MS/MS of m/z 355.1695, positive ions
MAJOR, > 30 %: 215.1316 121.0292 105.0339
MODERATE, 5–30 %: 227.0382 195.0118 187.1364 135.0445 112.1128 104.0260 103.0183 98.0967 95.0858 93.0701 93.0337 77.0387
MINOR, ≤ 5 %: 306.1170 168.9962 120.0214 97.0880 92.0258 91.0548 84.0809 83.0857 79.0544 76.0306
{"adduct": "[M+H]+", "candidate_formulas": "C20H25F3S (-1.9 ppm), C17H26N2O4S (+2.5 ppm), C14H24F2N2O6 (+5.6 ppm); 62 CHNOPSFCl formulas within 10 ppm", "formula": "C17H26N2O4S", "fragments": "215.1316 C14H17NO+, 112.1128 C7H14N+, 105.0339 C7H5O+, 104.0260 C7H4O+, 77.0387 C6H5+", "diagnostic_ions": "105.0339 = benzoyl, 77.0387 = phenyl", "rdbe": "6", "smiles": "c1cc(C(=O)N2CCCC(C)C2CN)ccc1S(=O)(=O)CCOC", "name": "1-{1-[4-(2-methoxyethanesulfonyl)benzoyl]-3-methylpiperidin-2-yl}methanamine", "instrument": "Bruker timsTOF Pro 2", "collision_energy": "60 eV", "ccs": "194.9"}
